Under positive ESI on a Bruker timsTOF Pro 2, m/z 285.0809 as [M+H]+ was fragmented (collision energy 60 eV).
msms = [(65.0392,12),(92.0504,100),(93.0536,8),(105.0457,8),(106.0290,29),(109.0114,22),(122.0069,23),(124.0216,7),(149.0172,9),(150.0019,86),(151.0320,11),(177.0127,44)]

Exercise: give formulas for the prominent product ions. 177.0127 C8H5N2OS+; 151.0320 C7H7N2S+; 149.0172 C7H5N2S+; 105.0457 C6H5N2+; 92.0504 C6H6N+
Assignment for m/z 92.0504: C6H6N+
Product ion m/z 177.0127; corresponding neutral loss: C6H8N2
Formula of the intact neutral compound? C14H12N4OS
What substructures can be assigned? urea, benzene ring, pyridine, thiazole
Identify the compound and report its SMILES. c1ccc(CNC(=O)Nc2nc3ccccc3s2)nc1
